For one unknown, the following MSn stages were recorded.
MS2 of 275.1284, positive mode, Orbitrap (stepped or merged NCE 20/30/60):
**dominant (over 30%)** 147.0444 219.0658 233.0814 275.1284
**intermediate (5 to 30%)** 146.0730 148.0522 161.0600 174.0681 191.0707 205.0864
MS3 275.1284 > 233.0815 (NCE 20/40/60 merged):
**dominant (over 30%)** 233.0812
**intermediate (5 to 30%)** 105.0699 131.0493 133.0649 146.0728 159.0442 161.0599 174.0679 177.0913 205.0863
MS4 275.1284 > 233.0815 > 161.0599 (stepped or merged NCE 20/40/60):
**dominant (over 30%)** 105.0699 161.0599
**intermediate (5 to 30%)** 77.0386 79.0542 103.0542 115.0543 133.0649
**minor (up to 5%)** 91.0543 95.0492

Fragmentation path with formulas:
C16H19O4+ -(C3H6)-> C13H13O4+ -(C3H4O2)-> C10H9O2+
Question: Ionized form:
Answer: [M+H]+
Question: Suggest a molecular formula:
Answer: C16H18O4
Question: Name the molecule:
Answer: Rutacultin
Question: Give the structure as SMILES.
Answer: C=CC(C)(C)c1cc2cc(OC)c(OC)cc2oc1=O
Question: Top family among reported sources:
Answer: Rutaceae
